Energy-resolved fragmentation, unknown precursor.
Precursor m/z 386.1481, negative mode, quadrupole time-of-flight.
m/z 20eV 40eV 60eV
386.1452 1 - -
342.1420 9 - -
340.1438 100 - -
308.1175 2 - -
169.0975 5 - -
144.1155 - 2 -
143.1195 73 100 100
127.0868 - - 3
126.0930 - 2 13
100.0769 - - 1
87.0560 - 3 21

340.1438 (C16H23ClN3O3-) dominates at low energy and 143.1195 (C7H15N2O-) at high energy.
Ion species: [M+HCOO]-. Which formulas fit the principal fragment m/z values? 340.1438 C16H23ClN3O3-; 143.1195 C7H15N2O-; 126.0930 C7H12NO-; 87.0560 C3H7N2O-. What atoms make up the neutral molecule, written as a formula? C16H24ClN3O3. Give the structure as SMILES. COc1cc(Cl)ccc1CNC(=O)NC(C)C(=O)NC(C)(C)C.
